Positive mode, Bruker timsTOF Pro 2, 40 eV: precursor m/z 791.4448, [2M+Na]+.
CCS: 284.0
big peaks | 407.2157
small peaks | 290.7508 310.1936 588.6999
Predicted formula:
C20H28N6O2
